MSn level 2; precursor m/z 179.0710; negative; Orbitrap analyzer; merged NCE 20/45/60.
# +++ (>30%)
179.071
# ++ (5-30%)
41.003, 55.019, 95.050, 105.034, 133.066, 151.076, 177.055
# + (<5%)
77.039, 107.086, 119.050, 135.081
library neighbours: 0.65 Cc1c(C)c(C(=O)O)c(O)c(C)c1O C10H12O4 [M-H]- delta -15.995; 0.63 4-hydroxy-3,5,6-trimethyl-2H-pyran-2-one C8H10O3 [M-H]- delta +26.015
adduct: [M-H]-
formula: C10H12O3
neutral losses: CO (carbon monoxide) to 151.076
smiles: CCc1cc(O)c(C)c(O)c1C=O
